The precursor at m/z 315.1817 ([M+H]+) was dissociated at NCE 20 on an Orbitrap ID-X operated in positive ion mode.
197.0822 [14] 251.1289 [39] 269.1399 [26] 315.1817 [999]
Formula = C17H22N4O2
Rdbe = 9
Class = Quinolines and derivatives / Imidazoquinolines
Smiles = CCOCc1nc2c(N)nc3ccccc3c2n1CC(C)(C)O
Name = 1-[2-(ethoxymethyl)-4-imino-5H-imidazo[4,5-c]quinolin-1-yl]-2-methylpropan-2-ol
